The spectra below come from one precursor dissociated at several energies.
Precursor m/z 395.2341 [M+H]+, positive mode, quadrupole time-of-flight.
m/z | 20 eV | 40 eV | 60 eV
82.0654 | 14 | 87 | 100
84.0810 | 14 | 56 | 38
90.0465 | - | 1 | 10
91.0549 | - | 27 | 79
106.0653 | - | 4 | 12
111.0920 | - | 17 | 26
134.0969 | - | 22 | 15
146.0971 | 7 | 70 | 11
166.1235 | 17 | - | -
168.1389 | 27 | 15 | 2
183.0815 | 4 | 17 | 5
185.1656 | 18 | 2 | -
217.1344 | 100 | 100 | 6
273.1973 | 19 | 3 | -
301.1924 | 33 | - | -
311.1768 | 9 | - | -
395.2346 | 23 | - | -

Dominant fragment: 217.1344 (C13H17N2O+) at low energy, 82.0654 (C5H8N+) at high energy.
formula	C24H30N2O3
smiles	CC(C)CC(=O)N1CCC(NC(=O)C(Oc2ccccc2)c2ccccc2)CC1
